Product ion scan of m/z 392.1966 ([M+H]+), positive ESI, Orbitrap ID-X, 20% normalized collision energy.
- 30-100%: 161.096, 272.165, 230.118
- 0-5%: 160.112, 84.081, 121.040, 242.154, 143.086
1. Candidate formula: C23H25N3O3
2. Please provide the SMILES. N#Cc1cccnc1OC1CCN(C(=O)C2(c3ccccc3)CCOCC2)CC1
